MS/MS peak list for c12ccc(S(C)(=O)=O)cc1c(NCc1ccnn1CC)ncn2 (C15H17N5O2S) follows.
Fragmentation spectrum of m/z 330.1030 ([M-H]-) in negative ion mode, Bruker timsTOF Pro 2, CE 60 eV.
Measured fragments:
143.0488:100 141.0333:73 193.0077:40 220.0188:35 115.0296:29 168.0564:21 114.0217:16 251.1184:15 177.9837:11 67.0306:10 155.0495:10 170.0370:9
